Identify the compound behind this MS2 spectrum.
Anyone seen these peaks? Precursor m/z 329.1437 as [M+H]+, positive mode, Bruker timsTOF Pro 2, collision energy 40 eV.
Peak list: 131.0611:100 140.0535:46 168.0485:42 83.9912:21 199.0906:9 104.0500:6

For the [M+H]+ case the neutral comes to 329.1437 - 1.0073 = 328.1364 Da.
Elemental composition C17H20N4OS (+2.0 ppm, RDBE 10), picked from 49 formulas within 10 ppm.
Explained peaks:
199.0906 C9H15N2OS+, loss of C8H6N2
168.0485 C8H10NOS+, loss of C9H11N3
140.0535 C7H10NS+, loss of C10H11N3O
131.0611 C8H7N2+, loss of C9H14N2OS
83.9912 C3H2NS+, loss of C14H19N3O
Substructures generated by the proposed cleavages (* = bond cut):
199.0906 *N(C)C(=O)c1cnc(C(C)(C)C)s1
168.0485 *C(=O)c1cnc(C(C)(C)C)s1
140.0535 *c1cnc(C(C)(C)C)s1
131.0611 *Cc1nc2ccccc2[nH]1
This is N-[(1H-1,3-benzodiazol-2-yl)methyl]-2-tert-butyl-N-methyl-1,3-thiazole-5-carboxamide (C17H20N4OS): CN(Cc1nc2ccccc2[nH]1)C(=O)c1cnc(C(C)(C)C)s1
